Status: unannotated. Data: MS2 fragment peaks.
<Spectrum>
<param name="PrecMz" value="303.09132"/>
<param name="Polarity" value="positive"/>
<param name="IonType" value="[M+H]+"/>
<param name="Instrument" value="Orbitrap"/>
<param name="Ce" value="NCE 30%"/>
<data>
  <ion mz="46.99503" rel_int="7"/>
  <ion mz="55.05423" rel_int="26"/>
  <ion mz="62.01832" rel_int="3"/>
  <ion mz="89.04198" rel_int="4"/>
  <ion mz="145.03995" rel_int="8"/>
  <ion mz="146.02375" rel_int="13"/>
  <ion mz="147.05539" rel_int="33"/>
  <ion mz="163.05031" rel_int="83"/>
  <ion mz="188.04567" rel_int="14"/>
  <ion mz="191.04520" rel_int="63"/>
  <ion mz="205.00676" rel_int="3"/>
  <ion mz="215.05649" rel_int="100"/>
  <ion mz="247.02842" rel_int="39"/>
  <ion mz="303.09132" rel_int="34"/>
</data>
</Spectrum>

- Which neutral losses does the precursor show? C4H8 (butene) to 247.02842
- What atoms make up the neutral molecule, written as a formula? C14H14N4O2S
- Suggested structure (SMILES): CCCCSc1nc(=O)c2nc3ccccc3c(=O)n2[nH]1
